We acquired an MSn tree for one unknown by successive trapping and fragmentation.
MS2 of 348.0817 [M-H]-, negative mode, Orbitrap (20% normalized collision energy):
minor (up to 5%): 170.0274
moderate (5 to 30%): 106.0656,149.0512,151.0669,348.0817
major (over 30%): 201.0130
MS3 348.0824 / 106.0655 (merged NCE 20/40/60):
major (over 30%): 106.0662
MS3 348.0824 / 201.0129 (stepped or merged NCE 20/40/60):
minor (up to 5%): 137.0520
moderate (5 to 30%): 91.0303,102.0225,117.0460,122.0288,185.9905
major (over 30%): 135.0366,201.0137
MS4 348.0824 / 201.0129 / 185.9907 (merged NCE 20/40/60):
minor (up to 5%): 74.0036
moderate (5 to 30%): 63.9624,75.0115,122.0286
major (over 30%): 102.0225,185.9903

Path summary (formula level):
C16H15FN3O3S-, minus C9H7FN2O3S gives C7H8N-
Deduce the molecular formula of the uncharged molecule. C16H16FN3O3S. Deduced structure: Cc1ccccc1NC(=O)CN1c2cc(F)ccc2N(C)S1(=O)=O.
